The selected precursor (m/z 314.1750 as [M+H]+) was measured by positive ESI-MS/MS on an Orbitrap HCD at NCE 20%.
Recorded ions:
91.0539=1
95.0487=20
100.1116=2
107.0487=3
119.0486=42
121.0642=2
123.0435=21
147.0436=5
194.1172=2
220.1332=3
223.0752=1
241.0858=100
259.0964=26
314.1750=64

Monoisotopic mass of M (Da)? 313.1678
Molecular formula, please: C19H23NO3
Translate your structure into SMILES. CCN(CC)C(=O)c1ccccc1OCCOc1ccccc1
Identity: N,N-diethyl-2-(2-phenoxyethoxy)benzamide
